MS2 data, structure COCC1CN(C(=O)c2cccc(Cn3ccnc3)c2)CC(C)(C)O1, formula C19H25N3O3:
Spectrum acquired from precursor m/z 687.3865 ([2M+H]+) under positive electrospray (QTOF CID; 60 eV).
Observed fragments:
> 119.051, Intensität 14
> 246.152, Intensität 6
> 326.188, Intensität 2
> 344.197, Intensität 100
CCS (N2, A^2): 254.6
